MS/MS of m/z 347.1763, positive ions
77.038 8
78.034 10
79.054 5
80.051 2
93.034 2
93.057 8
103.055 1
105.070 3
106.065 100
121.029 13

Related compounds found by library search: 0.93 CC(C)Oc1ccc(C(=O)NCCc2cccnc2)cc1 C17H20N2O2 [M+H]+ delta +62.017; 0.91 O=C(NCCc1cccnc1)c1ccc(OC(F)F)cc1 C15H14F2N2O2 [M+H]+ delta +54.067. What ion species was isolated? [M+H]+. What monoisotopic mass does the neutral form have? 346.1681. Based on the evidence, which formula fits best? C22H22N2O2. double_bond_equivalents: 13. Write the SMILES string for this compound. CC(Oc1ccc(C(=O)NCCc2cccnc2)cc1)c1ccccc1. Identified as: 4-(1-phenylethoxy)-N-[2-(pyridin-3-yl)ethyl]benzamide. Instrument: Bruker timsTOF Pro 2. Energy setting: 60 eV. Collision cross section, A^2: 193.0.
